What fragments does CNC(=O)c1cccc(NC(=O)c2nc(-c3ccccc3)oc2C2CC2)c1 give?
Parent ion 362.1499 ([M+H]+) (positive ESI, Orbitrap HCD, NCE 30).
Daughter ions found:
ProductMz	Int.	assignment
120.0446	4.1	C7H6NO+
133.0760	2.6	C8H9N2+
156.0811	2.8	C11H10N+
184.0757	100.0	C12H10NO+
212.0708	19.5	C13H10NO2+
230.0813	60.6
331.1073	6.1	C20H15N2O3+
